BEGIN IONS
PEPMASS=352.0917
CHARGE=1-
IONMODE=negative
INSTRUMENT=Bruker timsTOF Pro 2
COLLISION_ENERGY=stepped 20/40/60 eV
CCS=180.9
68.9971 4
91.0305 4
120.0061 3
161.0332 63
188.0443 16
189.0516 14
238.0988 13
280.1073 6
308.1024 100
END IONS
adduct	[M-H]-
formula	C16H14F3N3O3
smiles	Cc1cc(C(=O)NC(Cc2ccccc2)C(=O)O)nc(C(F)(F)F)n1
